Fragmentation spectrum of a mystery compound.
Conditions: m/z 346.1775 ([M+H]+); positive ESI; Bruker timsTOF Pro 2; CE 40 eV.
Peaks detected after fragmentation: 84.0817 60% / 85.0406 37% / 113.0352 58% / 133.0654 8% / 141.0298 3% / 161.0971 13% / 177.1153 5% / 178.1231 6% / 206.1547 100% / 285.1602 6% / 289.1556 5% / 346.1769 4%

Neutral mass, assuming [M+H]+: 346.1775 - 1.0073 = 345.1702 Da.
Tolerance 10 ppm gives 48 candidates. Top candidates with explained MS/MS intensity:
C15H24FN3O5 +0.7 ppm, 100%
C11H23N9O2S +2.0 ppm, 100%
C18H23N3O4 +4.0 ppm, 100%
C13H24ClN7O2 +6.4 ppm, 100%
Tied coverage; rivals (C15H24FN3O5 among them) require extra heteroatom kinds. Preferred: C18H23N3O4, +4.0 ppm, RDBE 9.
Working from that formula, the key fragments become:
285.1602 C17H21N2O2+, loss of CH3NO2
206.1547 C13H20NO+, loss of C5H4N2O3
161.0971 C11H13O+, loss of C7H11N3O3
133.0654 C9H9O+, loss of C9H15N3O3
113.0352 C4H5N2O2+, loss of C14H19NO2
85.0406 C3H5N2O+, loss of C15H19NO3
84.0817 C5H10N+, loss of C13H14N2O4; tetrahydropyridinium (piperidine type)
The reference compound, CCOc1ccccc1C1CCN(C(=O)CN2C(=O)CNC2=O)CC1, has the formula C18H23N3O4.
